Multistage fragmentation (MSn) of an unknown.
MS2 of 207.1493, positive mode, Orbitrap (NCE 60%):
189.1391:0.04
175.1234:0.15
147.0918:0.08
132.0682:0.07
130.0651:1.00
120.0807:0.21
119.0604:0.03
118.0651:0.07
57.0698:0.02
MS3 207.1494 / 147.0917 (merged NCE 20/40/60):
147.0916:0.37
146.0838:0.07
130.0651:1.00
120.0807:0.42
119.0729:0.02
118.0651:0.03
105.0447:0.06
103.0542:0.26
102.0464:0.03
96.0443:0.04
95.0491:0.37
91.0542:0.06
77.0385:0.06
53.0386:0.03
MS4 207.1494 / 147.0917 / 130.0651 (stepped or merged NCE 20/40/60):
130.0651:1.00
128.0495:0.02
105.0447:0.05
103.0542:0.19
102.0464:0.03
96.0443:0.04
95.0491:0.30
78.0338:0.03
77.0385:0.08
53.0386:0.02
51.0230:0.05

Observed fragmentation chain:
C12H19N2O+, minus C3H8O gives C9H11N2+, minus H3N gives C9H8N+
Adduct: [M+H]+
Formula: C12H18N2O
Smiles: CCCCc1ccc(N=CNO)c(C)c1
